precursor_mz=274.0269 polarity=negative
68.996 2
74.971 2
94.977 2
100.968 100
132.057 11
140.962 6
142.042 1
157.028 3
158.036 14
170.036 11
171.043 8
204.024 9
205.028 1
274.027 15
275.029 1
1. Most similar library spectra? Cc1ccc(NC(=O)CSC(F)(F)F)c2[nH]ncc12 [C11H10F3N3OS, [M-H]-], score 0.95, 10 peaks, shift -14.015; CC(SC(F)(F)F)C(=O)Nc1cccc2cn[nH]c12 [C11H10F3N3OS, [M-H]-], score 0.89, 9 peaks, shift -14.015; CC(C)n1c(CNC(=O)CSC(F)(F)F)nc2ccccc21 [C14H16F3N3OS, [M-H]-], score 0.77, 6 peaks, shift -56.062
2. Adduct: [M-H]-
3. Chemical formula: C10H8F3N3OS
4. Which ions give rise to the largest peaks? 204.024 C9H6N3OS-; 158.036 C8H4N3O-; 140.962 C3F3OS-; 132.057 C7H6N3-; 100.968 CF3S-
5. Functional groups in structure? amide, thioether, benzene ring, pyrazole, trifluoromethyl
6. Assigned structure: O=C(CSC(F)(F)F)Nc1cccc2cn[nH]c12
7. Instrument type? Bruker timsTOF Pro 2
8. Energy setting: stepped 20/40/60 eV
9. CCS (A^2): 150.2
